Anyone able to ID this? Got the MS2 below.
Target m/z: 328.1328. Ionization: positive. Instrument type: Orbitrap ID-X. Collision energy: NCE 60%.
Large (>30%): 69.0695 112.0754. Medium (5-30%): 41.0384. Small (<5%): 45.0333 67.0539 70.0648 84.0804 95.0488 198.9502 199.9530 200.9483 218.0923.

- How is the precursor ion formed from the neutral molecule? [M+H]+
- What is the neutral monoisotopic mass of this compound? 327.1253
- Formula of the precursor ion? C14H22N3O4S+
- Major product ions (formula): 112.0754 C6H10NO+; 84.0804 C5H10N+; 69.0695 C5H9+; 41.0384 C3H5+
- m/z 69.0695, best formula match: C5H9+
- Assign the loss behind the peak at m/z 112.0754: C8H12N2O3S
- Diagnostic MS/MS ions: 84.0804 = tetrahydropyridinium (piperidine type)
- State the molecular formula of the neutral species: C14H21N3O4S
- What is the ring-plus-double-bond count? 6
- Which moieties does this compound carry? aniline nitrogen, sulfonamide, carbamate, benzene ring, piperidine
- Please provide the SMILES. CN(C)S(=O)(=O)Nc1cccc(OC(=O)N2CCCCC2)c1
